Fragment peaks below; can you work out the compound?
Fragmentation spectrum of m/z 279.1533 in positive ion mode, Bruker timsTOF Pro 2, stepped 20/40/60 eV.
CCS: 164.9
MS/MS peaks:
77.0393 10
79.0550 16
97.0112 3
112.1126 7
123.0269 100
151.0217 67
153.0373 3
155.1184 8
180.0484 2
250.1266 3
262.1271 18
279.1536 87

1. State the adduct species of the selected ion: [M+H]+
2. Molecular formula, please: C15H22N2OS
3. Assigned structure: CC(N)C1CCCN(C(=O)c2sccc2C2CC2)C1
